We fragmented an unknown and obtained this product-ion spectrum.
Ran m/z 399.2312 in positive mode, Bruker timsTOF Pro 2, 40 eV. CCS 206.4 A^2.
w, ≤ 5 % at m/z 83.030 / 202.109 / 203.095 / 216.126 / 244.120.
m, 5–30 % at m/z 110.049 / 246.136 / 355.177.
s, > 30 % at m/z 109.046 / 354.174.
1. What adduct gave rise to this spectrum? [M+H]+
2. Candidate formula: C21H27FN6O
3. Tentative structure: Cc1nn(C)c(C)c1-c1cc(C(=O)N(CCN(C)C)Cc2ccc(F)cc2)[nH]n1
